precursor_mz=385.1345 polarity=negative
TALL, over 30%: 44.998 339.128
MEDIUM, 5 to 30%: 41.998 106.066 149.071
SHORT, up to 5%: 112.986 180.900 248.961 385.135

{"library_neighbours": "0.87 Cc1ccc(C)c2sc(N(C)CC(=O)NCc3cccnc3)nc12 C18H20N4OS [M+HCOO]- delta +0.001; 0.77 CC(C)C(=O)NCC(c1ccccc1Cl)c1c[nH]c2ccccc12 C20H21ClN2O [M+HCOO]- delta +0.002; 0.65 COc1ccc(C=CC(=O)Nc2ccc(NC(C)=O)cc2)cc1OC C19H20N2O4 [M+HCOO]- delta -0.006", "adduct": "[M+HCOO]-", "neutral_mass": "340.1358", "candidate_formulas": "C18H20N4OS (+1.5 ppm), C17H22ClFN2O2 (+2.7 ppm), C15H18F2N4O3 (+4.7 ppm); 27 CHNOPSFCl formulas within 5 ppm", "formula": "C18H20N4OS", "fragments": "339.128 C18H19N4OS-; 149.071 C8H9N2O-; 106.066 C7H8N-; 41.998 CNO-", "diagnostic_ions": "41.998 = cyanate", "rdbe": "11", "groups": "urea, benzene ring, thiophene, imidazole", "smiles": "Cc1ccccc1NC(=O)NCCc1nc(-c2cccs2)cn1C", "instrument": "Orbitrap ID-X", "collision_energy": "NCE 15%"}
